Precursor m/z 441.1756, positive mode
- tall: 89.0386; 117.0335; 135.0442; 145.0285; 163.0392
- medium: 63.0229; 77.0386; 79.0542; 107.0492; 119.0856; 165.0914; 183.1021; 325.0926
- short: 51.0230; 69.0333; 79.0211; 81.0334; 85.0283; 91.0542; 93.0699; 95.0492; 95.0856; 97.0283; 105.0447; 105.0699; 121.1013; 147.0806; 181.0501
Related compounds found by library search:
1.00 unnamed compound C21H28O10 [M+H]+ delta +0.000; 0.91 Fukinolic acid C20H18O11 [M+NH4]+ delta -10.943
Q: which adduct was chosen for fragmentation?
[M+H]+
Possible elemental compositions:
C17H24F4N4O5 (+0.1 ppm), C21H28O10 (+0.2 ppm), C12H30F2N6O5S2 (-0.9 ppm); 105 CHNOPSFCl formulas within 5 ppm
Provide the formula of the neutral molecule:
C21H28O10
Parent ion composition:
C21H29O10+
MS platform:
Orbitrap ID-X, MSn scans merged into one pseudo-MS2
Which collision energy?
stepped or merged NCE 15/20/40/60
